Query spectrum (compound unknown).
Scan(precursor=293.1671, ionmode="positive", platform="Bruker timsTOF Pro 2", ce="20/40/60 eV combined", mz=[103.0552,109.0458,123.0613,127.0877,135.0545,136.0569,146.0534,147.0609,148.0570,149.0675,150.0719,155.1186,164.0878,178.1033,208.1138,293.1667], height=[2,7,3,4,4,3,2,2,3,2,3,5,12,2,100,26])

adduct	[M+H]+
formula	C16H21FN2O2
name	N-cyclopropyl-2-[2-(3-fluorophenyl)morpholin-4-yl]propanamide
smiles	CC(C(=O)NC1CC1)N1CCOC(c2cccc(F)c2)C1
